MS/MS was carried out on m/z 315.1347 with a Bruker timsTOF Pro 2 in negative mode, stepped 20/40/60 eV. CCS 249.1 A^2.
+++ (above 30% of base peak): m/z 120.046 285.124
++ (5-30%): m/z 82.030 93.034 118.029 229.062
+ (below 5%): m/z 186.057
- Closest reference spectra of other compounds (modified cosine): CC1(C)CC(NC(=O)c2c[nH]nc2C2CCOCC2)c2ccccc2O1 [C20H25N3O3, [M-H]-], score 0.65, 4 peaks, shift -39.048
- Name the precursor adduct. [M-H]-
- Monoisotopic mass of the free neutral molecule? 316.1423
- Candidate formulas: C17H20N2O4 (-1.0 ppm), C14H27ClF2OS (-6.1 ppm), C11H22F2N2O6 (-8.3 ppm); 46 CHNOPSFCl formulas within 10 ppm
- Give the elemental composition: C17H20N2O4
- What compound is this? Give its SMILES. Cc1onc(CO)c1C(=O)NC1CC(C)(C)Oc2ccccc21
